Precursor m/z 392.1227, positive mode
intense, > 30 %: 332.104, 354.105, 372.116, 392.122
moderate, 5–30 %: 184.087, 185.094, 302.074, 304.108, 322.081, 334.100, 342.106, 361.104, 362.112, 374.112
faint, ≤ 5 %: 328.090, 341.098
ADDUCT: [M+H]+
FORMULA: C19H16F3N3O3
RDBE: 12
SMILES: c1(NC(=O)c2cc(O)ccc2C(F)(F)F)ccc2[nH]c(C3CCCO3)nc2c1
NAME: 5-hydroxy-N-[2-(oxolan-2-yl)-1H-1,3-benzodiazol-5-yl]-2-(trifluoromethyl)benzamide
INSTRUMENT: Bruker timsTOF Pro 2
COLLISION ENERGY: 40 eV
CCS: 198.9
